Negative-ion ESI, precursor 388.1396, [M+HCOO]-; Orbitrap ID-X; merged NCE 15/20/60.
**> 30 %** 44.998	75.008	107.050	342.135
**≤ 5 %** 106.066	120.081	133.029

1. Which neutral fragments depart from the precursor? CH2O2 (formic acid from the adduct) to 342.135
2. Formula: C19H21NO5
3. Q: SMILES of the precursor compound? C(C)(O)(CNC(=O)COc1ccccc1C)c1ccc2c(c1)OCO2
